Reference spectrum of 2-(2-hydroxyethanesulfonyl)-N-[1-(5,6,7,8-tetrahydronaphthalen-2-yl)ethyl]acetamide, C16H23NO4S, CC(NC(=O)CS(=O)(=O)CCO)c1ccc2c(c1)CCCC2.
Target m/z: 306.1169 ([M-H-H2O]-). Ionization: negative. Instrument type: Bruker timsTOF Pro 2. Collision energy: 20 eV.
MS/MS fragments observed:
{"mass_to_charge": [63.9641,78.9855,105.0013,200.1078,200.1409,200.1453,306.1167], "RelativeIntensity": [5,97,100,4,9,19,26]}
CCS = 182.2
